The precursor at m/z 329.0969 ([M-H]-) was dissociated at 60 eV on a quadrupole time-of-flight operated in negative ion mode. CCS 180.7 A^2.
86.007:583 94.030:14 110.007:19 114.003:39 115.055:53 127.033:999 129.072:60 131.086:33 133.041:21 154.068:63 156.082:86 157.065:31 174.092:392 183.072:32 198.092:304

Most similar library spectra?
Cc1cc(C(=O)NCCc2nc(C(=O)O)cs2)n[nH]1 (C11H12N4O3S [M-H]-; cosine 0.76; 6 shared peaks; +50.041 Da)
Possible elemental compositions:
C12H21F2O6P (-0.6 ppm), C17H18N2O3S (+1.1 ppm), C13H21ClF2O5 (-1.2 ppm), C15H15FN6S (-6.4 ppm); 74 CHNOPSFCl formulas within 10 ppm
Formula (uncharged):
C17H18N2O3S
Elucidated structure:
O=C(O)c1csc(CCNC(=O)C2CCc3ccccc3C2)n1
